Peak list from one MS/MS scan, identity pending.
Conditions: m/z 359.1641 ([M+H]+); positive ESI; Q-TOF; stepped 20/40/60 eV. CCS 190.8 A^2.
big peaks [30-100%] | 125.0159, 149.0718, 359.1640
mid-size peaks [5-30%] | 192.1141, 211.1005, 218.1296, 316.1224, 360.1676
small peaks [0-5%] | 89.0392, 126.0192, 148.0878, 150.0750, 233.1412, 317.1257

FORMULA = C19H23ClN4O
SMILES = c1ccc(Cl)c(CN2CCN(C(=O)c3[nH]nc4c3CCCC4)CC2)c1
